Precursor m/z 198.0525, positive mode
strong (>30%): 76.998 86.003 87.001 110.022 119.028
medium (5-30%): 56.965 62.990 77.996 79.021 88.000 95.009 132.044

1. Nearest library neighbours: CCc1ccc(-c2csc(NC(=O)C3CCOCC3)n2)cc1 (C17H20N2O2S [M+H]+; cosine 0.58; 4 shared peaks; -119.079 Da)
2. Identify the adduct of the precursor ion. [M+Na]+
3. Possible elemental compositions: C10H9NO2 (-0.3 ppm), C5H10ClN5 (+4.6 ppm)
4. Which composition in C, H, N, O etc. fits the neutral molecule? C10H9NO2
5. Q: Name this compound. 4-methoxy-2h-isoquinolin-1-one
6. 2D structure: COc1c[nH]c(=O)c2ccccc12
7. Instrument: Orbitrap ID-X
8. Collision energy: 60% (normalized)
